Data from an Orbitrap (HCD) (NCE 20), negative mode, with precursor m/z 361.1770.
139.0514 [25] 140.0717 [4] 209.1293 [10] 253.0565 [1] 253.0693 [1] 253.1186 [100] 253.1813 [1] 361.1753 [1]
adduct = [M-H]-
candidate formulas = C19H26N2O5 (+0.3 ppm), C12H23F5N6O (-3.0 ppm), C12H29ClF2N6S (+3.2 ppm), C12H24ClFN10 (-4.2 ppm); 29 CHNOPSFCl formulas within 5 ppm
formula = C19H26N2O5
precursor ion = C19H25N2O5-
smiles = CC(C)CC(NC(=O)C1CCCN1C(=O)OCc1ccccc1)C(=O)O
name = Prolylleucine
